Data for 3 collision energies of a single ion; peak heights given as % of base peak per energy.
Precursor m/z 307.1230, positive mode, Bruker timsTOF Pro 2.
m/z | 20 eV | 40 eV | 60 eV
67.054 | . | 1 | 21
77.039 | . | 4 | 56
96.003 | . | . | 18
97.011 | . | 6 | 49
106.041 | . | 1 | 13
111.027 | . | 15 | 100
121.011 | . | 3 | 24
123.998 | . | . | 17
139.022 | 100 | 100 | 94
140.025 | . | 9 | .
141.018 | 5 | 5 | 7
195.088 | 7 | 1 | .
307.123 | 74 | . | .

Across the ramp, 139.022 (C7H7OS+) is the base peak at the low end and 111.027 (C6H7S+) at the high end.
1. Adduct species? [M+H]+
2. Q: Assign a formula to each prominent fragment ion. 139.022 C7H7OS+; 121.011 C7H5S+; 111.027 C6H7S+; 106.041 C5H4N3+; 97.011 C5H5S+; 96.003 C5H4S+
3. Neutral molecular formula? C14H18N4O2S
4. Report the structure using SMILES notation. CCc1ccsc1C(=O)N1CCOC(c2nncn2C)C1
5. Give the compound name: 4-(3-ethylthiophene-2-carbonyl)-2-(4-methyl-4H-1,2,4-triazol-3-yl)morpholine
